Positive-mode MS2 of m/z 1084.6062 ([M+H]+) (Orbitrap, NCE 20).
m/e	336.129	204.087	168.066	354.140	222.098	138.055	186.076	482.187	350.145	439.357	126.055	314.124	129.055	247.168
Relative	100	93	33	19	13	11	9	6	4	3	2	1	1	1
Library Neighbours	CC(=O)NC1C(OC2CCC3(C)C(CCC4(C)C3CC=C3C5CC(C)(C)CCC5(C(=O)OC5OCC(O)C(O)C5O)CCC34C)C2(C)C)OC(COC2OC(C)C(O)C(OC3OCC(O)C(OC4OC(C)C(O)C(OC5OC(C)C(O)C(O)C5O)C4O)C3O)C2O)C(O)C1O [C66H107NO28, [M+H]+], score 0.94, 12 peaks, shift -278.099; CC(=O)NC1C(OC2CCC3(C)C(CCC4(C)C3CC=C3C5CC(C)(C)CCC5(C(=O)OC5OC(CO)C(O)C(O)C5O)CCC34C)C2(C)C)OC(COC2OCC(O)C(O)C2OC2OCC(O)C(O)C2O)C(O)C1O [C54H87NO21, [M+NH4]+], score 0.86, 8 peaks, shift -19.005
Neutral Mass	1083.5978
Formula	C55H89NO20
Fragments	482.187 C19H32NO13+, 204.087 C8H14NO5+
Diagnostic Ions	204.087 = HexNAc oxonium
Class	Lipids and lipid-like molecules > Prenol lipids > Terpene glycosides
Smiles	CC(=O)NC1C(OC2CCC3(C)C(CCC4(C)C3CC=C3C5CC(C)(C)CCC5(C(=O)OC5OCC(O)C(O)C5O)CCC34C)C2(C)C)OC(COC2OC(C)C(O)C(OC3OC(C)C(O)C(O)C3O)C2O)C(O)C1O
